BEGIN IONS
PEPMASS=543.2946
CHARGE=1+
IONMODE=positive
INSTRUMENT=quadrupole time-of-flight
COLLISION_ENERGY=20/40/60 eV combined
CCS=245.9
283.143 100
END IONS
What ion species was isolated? [2M+Na]+. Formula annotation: C15H20N2O2.
